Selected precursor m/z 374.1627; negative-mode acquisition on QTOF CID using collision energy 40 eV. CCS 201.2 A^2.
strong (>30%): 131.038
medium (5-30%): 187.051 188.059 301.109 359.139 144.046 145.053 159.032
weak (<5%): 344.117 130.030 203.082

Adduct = [M-H]-
Neutral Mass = 375.1695
Precursor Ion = C21H20N5O2-
Fragments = 359.139 C20H17N5O2-, 344.117 C19H14N5O2-, 203.082 C11H11N2O2-, 187.051 C10H7N2O2-, 144.046 C9H6NO-, 130.030 C8H4NO-
Neutral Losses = CH3 (a methyl radical) to 359.139
Formula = C21H21N5O2
Rdbe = 14
Groups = amide, methoxy, benzene ring, indole
Smiles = COc1ccc2cc(C(=O)N(C)C(C)c3ccc(-n4cncn4)cc3)[nH]c2c1
Name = 6-methoxy-N-methyl-N-{1-[4-(1H-1,2,4-triazol-1-yl)phenyl]ethyl}-1H-indole-2-carboxamide
